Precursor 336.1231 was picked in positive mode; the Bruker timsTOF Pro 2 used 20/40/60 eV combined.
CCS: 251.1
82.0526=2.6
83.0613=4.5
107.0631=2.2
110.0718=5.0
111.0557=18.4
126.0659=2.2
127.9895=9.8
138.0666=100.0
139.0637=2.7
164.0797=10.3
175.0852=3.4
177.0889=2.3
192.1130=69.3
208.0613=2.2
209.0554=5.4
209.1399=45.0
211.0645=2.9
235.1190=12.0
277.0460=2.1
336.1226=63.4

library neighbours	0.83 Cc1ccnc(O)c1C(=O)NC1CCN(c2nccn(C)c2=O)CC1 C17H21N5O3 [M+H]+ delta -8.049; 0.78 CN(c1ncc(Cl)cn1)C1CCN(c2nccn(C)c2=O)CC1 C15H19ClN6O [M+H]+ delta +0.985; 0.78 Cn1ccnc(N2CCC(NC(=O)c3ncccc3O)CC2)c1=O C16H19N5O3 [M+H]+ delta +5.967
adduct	[M+H]+
neutral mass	335.1149
candidate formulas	C15H18ClN5O2 (+2.7 ppm), C15H17F4NO3 (+4.1 ppm), C10H18ClF4N5O (+6.6 ppm), C18H16F3NO2 (+7.5 ppm), C8H14F5N7O2 (+8.7 ppm); 68 CHNOPSFCl formulas within 10 ppm
formula	C15H18ClN5O2
precursor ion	C15H19ClN5O2+
smiles	c1c(Cl)c[nH]c1C(=O)NC1CCN(c2nccn(C)c2=O)CC1
name	4-chloro-N-[1-(4-methyl-3-oxo-3,4-dihydropyrazin-2-yl)piperidin-4-yl]-1H-pyrrole-2-carboxamide
